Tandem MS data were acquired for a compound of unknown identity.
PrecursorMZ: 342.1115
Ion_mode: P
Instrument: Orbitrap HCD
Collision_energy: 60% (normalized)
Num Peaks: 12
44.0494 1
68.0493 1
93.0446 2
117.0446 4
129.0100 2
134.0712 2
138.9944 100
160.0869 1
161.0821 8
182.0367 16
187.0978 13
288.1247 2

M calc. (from [M+H]+): 342.1115 - 1.0073 = 341.1042 Da
Filtering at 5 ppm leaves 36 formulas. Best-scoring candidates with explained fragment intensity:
C16H16N5O2P +0.2 ppm, 99%
C17H16ClN5O -0.3 ppm, 99%
C12H13F2N7O3 -1.7 ppm, 99%
Spectrum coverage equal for C17H16ClN5O and C16H16N5O2P. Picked C17H16ClN5O, -0.3 ppm, RDBE 12.
Interpreting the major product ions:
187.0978 C10H11N4+, loss of C7H6ClNO
182.0367 C9H9ClNO+, loss of C8H8N4
161.0821 C8H9N4+, loss of C9H8ClNO
138.9944 C7H4ClO+, loss of C10H13N5
Our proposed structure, n1cnc(-n2cccc2)cc1NCCNC(=O)c1ccccc1Cl, matches the formula C17H16ClN5O.
